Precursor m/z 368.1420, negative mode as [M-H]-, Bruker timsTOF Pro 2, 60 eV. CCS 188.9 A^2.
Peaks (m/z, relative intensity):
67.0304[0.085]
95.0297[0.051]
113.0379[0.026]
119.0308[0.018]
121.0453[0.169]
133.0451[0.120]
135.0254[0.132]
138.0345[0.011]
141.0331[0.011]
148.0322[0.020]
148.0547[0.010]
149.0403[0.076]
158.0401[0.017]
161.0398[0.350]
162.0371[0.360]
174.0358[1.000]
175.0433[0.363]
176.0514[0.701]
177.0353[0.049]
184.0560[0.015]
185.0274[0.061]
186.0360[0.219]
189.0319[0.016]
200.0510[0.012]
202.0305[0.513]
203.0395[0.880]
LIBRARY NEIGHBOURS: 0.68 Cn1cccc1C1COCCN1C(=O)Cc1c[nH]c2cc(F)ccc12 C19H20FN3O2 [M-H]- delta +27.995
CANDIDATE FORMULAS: C20H20FN3O3 (+1.1 ppm), C19H25ClFNO3 (-3.9 ppm), C23H19N3O2 (+4.2 ppm), C9H22F3N5O7 (+5.8 ppm); 79 CHNOPSFCl formulas within 10 ppm
FORMULA: C20H20FN3O3
PRECURSOR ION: C20H19FN3O3-
SMILES: O=C(NC1CC(Cn2ccnc2)CC1O)c1cc(F)ccc1-c1ccoc1
